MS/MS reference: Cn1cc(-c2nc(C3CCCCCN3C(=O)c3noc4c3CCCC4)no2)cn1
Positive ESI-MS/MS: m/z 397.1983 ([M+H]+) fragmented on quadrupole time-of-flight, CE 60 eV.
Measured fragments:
strong (>30%): 96.081 [C6H10N+] 109.040 [C5H5N2O+]
medium (5-30%): 69.070 [C5H9+] 77.038 [C6H5+] 79.054 [C6H7+] 80.050 [C5H6N+] 81.057 [C5H7N+] 81.070 [C6H9+] 94.066 [C6H8N+] 98.097 [C6H12N+] 122.061 [C7H8NO+] 124.076 [C7H10NO+] 150.055 [C8H8NO2+] 219.149 [C13H19N2O+]
Collision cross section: 197.4
